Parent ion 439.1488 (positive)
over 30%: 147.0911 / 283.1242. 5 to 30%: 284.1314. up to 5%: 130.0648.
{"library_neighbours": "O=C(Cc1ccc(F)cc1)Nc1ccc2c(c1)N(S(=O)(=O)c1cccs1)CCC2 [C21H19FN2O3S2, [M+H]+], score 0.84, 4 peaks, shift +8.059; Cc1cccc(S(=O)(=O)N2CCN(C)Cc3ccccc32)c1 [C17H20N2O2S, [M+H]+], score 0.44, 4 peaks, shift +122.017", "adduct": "[M+H]+", "candidate_formulas": "C24H23FN2O3S (+0.4 ppm), C12H24ClN10O4P (+1.6 ppm), C15H23F5N2O7 (-2.3 ppm), C11H29Cl2N8O4P (-2.6 ppm); 131 CHNOPSFCl formulas within 5 ppm", "formula": "C24H23FN2O3S", "precursor_ion": "C24H24FN2O3S+", "smiles": "Cc1ccc(S(=O)(=O)N2CCCc3cc(NC(=O)Cc4ccc(F)cc4)ccc32)cc1", "name": "2-(4-fluorophenyl)-N-[1-(4-methylbenzenesulfonyl)-1,2,3,4-tetrahydroquinolin-6-yl]acetamide", "instrument": "Orbitrap ID-X", "collision_energy": "NCE 30%"}
